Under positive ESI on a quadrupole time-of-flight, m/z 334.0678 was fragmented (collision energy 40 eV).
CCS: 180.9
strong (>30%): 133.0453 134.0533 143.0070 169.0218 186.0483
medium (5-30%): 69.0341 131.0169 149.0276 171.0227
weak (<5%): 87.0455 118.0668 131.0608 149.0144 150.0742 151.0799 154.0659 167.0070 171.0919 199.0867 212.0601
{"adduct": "[M+H]+", "neutral_mass": "333.0602", "precursor_ion": "C14H18ClFNO3S+", "fragments": "186.0483 C9H10ClFN+; 169.0218 C9H7ClF+; 149.0276 C5H9O3S+; 143.0070 C7H5ClF+; 134.0533 C9H7F+; 133.0453 C9H6F+; 69.0341 C4H5O+", "formula": "C14H17ClFNO3S", "rdbe": "6", "groups": "amide; benzene ring; aryl fluoride; aryl chloride", "smiles": "CC(CS(C)(=O)=O)C(=O)NC1CC1c1ccc(Cl)c(F)c1"}
